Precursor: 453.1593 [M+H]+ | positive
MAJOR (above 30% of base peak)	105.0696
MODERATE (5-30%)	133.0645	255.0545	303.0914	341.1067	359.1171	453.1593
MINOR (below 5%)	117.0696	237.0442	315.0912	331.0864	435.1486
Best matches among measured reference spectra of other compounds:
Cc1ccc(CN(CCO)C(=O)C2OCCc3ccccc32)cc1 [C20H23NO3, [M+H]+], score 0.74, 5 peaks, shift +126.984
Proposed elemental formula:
C23H24N4O4S
Identify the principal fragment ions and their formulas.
359.1171 C17H19N4O3S+; 341.1067 C17H17N4O2S+; 255.0545 C9H11N4O3S+; 133.0645 C9H9O+; 105.0696 C8H9+
Predicted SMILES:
Cn1c(=O)[nH]c(=O)c2c1nc(SCCc1ccccc1)n2CC(O)COc1ccccc1
MS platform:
Orbitrap ID-X
Collision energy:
30% (normalized)
